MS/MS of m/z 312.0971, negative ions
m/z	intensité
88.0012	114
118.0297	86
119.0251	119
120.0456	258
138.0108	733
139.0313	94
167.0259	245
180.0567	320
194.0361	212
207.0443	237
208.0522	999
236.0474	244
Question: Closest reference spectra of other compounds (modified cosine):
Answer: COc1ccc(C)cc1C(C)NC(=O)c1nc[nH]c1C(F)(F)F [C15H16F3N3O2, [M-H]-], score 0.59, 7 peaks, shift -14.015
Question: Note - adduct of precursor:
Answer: [M-H]-
Question: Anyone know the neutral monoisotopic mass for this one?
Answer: 313.1038
Question: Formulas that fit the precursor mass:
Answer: C14H14F3N3O2 (+1.8 ppm), C10H16N7O3P (-2.7 ppm), C13H19ClF3NO2 (-4.0 ppm), C9H17F2N5O3S (+7.5 ppm); 46 CHNOPSFCl formulas within 10 ppm
Question: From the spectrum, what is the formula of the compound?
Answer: C14H14F3N3O2
Question: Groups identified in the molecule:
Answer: amide; methoxy; benzene ring; imidazole; trifluoromethyl
Question: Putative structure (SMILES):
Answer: COc1ccc(C(C)NC(=O)c2nc[nH]c2C(F)(F)F)cc1
Question: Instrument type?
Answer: Bruker timsTOF Pro 2
Question: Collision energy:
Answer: 60 eV
Question: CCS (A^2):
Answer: 173.6
